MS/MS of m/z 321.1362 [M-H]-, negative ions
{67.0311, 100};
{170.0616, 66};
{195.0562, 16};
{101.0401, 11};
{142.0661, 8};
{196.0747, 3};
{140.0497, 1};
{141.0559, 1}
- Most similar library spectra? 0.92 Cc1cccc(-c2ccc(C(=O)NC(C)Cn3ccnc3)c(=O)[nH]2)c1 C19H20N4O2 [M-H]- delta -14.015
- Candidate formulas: C15H27FO2S2 (-0.5 ppm), C9H20FN8O2P (+1.2 ppm), C18H18N4O2 (+1.6 ppm), C13H19ClN8 (+4.2 ppm), C12H22F4O5 (+9.7 ppm); 41 CHNOPSFCl formulas within 10 ppm
- Identify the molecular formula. C18H18N4O2
- Elemental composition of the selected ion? C18H17N4O2-
- Top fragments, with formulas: 195.0562 C12H7N2O-; 170.0616 C11H8NO-; 67.0311 C3H3N2-
- Which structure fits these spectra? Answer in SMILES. C(C)(Cn1ccnc1)NC(=O)c1ccc(-c2ccccc2)[nH]c1=O
- Instrument: Bruker timsTOF Pro 2
- CE: 60 eV
- CCS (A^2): 184.0
